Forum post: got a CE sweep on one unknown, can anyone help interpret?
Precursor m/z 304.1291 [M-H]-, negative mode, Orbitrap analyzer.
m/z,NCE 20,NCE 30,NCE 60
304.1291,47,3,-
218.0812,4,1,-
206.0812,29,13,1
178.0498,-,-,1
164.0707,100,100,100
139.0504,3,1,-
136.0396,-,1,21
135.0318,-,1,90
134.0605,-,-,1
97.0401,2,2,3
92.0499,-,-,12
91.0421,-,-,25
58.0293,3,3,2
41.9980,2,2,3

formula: C15H19N3O4
smiles: CCOC(=O)c1ccccc1NC(=O)CC1NCCNC1=O
